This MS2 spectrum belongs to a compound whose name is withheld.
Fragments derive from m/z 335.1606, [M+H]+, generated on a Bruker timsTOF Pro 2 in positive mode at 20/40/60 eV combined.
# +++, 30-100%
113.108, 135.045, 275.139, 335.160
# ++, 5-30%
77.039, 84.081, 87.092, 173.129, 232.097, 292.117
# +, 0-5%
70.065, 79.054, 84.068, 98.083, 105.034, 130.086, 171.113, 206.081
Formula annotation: C17H22N2O5. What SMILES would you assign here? CC(CC(=O)O)N1CCN(C(=O)Cc2ccc3c(c2)OCO3)CC1. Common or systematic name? 3-{4-[2-(1,3-dioxaindan-5-yl)acetyl]piperazin-1-yl}butanoic acid.
